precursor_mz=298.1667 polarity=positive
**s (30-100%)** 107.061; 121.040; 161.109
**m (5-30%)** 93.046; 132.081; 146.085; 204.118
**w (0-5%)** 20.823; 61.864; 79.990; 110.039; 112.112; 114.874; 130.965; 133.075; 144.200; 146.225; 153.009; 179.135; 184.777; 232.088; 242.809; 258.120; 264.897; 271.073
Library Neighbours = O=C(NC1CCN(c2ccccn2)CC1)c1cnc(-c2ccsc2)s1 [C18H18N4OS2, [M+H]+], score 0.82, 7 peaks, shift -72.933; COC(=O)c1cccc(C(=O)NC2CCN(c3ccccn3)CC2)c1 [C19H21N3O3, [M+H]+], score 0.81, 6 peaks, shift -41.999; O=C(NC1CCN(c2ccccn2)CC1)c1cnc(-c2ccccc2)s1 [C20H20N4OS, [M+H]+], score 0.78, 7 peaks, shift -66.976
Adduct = [M+H]+
Formula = C16H19N5O
Fragments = 161.109 C10H13N2+; 121.040 C6H5N2O+; 107.061 C6H7N2+
Rdbe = 10
Smiles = O=C(Nc1cccnc1)NC1CCN(c2ccccn2)CC1
Instrument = Bruker timsTOF Pro 2
Collision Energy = 40 eV
Ccs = 241.7
